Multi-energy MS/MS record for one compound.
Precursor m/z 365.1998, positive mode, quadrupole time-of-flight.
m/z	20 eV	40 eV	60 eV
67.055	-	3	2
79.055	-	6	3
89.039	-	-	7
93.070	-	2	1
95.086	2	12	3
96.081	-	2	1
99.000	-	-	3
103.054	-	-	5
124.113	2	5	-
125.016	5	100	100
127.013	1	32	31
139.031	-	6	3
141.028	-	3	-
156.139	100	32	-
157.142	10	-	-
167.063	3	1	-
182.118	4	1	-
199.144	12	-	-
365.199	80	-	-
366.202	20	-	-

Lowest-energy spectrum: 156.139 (C9H18NO+) on top. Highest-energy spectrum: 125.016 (C7H6Cl+) on top.
{"adduct": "[M+H]+", "fragments": "199.144 C10H19N2O2+, 156.139 C9H18NO+, 125.016 C7H6Cl+, 95.086 C7H11+", "formula": "C20H29ClN2O2", "smiles": "COCC1(C2CCC2)CN(C(=O)NC(c2ccccc2Cl)C(C)C)C1"}
